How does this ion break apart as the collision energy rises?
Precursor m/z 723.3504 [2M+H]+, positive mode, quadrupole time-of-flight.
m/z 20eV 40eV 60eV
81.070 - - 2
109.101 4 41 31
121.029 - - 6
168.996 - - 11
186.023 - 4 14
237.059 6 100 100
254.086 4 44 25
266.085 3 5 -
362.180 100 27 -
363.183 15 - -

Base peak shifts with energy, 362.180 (C20H28NO3S+) first, then 237.059 (C12H13O3S+) at the top of the ramp.
1. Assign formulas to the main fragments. 362.180 C20H28NO3S+; 254.086 C12H16NO3S+; 237.059 C12H13O3S+; 186.023 C7H8NO3S+; 168.996 C7H5O3S+; 109.101 C8H13+
2. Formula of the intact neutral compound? C20H27NO3S
3. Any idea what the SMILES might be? O=C(NCC1(C2CC2)CCC1)c1ccc(S(=O)(=O)C2CCCC2)cc1
